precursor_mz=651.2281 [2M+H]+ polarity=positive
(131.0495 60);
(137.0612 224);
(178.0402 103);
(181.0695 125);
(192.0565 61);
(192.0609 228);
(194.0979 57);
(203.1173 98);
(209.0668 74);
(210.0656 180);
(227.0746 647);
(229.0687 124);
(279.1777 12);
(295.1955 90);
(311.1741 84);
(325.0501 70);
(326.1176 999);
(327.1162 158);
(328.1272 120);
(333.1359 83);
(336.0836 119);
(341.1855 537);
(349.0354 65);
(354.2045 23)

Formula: C14H19N3O4S
Smiles: COc1cc(C(C)C)c(S(=O)(=O)Nc2nnc(C)o2)cc1C
Instrument: Bruker timsTOF Pro 2
Collision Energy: 20/40/60 eV combined
Ccs: 244.5
